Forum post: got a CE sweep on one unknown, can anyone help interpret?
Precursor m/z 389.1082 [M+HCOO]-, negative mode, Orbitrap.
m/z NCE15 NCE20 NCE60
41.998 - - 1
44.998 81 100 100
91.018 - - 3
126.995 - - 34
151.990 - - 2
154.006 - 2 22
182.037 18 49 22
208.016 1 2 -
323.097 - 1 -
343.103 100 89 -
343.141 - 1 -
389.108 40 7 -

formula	C16H19ClF2N2O2
smiles	O=C(NC1CCC(F)(F)CC1)NC1CCOc2c(Cl)cccc21
